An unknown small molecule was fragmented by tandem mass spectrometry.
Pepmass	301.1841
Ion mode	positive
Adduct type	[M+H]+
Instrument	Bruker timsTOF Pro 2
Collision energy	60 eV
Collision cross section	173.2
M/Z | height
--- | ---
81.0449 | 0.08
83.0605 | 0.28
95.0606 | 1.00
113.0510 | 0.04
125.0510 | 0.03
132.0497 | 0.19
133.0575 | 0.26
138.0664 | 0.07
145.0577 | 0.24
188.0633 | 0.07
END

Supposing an [M+H]+ ion, M works out to 301.1841 - 1.0073 = 300.1768 Da.
Candidates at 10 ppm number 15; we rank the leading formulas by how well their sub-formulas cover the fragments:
C14H22F2N4O +2.2 ppm, 100%
C16H26ClFN2 -0.1 ppm, 63%
C9H20N10O2 -0.8 ppm, 63%
C17H21FN4 +6.0 ppm, 63%
C13H24N4O4 -9.8 ppm, 63%
Assigning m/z 113.0510 as C5H6FN2+ works for C14H22F2N4O; the same peak has no subformula in C9H20N10O2.
Fragment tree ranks C14H22F2N4O first (+2.2 ppm, RDBE 5).
Here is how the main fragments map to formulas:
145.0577 C6H7F2N2+, loss of C8H16N2O
133.0575 C5H7F2N2+, loss of C9H16N2O
132.0497 C5H6F2N2+, loss of C9H17N2O
95.0606 C5H7N2+, loss of C9H16F2N2O
83.0605 C4H7N2+, loss of C10H16F2N2O
Substructure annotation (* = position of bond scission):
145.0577 *CCc1nccn1C(F)F
133.0575 *Cc1nccn1C(F)F
132.0497 *Cc1nccn1C(F)F
95.0606 *CCc1nccn1*
Structure: CC1(CNC(=O)NCCc2nccn2C(F)F)CCCC1 (C14H22F2N4O).
